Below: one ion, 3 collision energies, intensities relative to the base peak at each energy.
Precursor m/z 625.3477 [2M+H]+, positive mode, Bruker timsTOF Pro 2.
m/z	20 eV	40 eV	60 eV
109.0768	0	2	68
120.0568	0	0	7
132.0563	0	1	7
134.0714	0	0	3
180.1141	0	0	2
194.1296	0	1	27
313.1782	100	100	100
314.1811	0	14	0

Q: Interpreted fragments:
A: 313.1782 C16H21N6O+, 194.1296 C10H16N3O+, 109.0768 C6H9N2+
Q: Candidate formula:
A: C16H20N6O
Q: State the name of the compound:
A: 3-(3,5-dimethyl-1H-pyrazol-4-yl)-4-({imidazo[1,2-a]pyrazin-3-yl}methyl)morpholine
Q: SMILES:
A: Cc1n[nH]c(C)c1C1COCCN1Cc1cnc2cnccn12
